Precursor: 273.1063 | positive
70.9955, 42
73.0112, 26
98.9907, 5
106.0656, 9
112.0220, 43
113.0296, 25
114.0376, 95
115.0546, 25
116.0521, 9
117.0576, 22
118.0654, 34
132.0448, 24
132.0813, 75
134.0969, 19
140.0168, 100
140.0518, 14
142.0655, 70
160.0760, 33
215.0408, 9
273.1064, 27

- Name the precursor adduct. [M+H]+
- Elemental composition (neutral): C15H16N2OS
- Which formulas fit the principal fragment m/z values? 140.0168 C6H6NOS+, 132.0813 C9H10N+, 114.0376 C5H8NS+
- Candidate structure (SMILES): Cc1nc(C)c(C(=O)N2c3ccccc3CC2C)s1
- Which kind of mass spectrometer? Bruker timsTOF Pro 2
- CE: 40 eV
